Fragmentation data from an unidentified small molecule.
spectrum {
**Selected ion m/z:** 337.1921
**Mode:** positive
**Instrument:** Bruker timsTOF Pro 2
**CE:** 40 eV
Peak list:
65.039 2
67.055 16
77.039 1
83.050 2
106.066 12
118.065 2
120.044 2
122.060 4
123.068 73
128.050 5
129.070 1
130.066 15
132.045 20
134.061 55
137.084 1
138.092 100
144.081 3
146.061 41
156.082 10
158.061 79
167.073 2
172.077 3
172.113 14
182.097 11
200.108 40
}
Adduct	[M+H]+
Precursor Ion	C21H25N2O2+
Formula	C21H24N2O2
Groups	lactam, methoxy, aniline nitrogen, benzene ring
Smiles	COc1ccc(C)cc1NC1CCC2(CC1)C(=O)Nc1ccccc12
